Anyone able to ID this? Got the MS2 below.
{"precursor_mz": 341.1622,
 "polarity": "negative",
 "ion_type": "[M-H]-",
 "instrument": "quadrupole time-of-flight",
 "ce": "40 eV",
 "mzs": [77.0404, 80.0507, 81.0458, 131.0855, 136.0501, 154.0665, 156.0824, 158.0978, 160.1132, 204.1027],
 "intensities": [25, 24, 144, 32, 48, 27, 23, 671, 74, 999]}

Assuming [M-H]-, subtracting the adduct gives 341.1622 + 1.0073 = 342.1695 Da for the neutral.
49 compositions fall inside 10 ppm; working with C18H22N4O3 (+0.8 ppm; RDBE 10).
Fragment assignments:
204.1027 C12H14NO2-, loss of C6H7N3O
160.1132 C11H14N-, loss of C7H7N3O3
158.0978 C11H12N-, loss of C7H9N3O3
136.0501 C6H6N3O-, loss of C12H15NO2
81.0458 C4H5N2-, loss of C14H16N2O3
Structural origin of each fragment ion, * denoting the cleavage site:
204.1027 *N1CCC(c2ccccc2C(=O)O)CC1
160.1132 *c1ccccc1C1CCN(*)CC1
158.0978 *c1ccccc1C1CCN(*)CC1
136.0501 *C(=O)NCc1cnn(C)c1
Everything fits Cn1cc(CNC(=O)N2CCC(c3ccccc3C(=O)O)CC2)cn1, a C18H22N4O3 molecule.
